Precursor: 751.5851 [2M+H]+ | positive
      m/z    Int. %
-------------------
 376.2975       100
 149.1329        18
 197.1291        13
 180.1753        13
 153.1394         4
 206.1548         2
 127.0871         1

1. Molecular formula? C22H37N3O2
2. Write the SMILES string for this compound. CC(C)C(=O)N1CCC(NC(=O)N(C)CC23CC4CC(CC(C4)C2)C3)CC1
3. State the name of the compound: 1-[(adamantan-1-yl)methyl]-1-methyl-3-[1-(2-methylpropanoyl)piperidin-4-yl]urea
4. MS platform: Bruker timsTOF Pro 2
5. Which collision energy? stepped 20/40/60 eV
6. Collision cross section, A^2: 283.6
